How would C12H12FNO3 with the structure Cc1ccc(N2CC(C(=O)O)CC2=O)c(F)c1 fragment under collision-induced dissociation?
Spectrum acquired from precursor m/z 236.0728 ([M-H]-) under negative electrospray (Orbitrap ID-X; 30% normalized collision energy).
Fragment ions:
172.0762 100 C11H10NO-
99.0083 66 C4H3O3-
192.0824 15 C11H11FNO-
55.0184 4 C3H3O-
236.0720 3 C12H11FNO3-
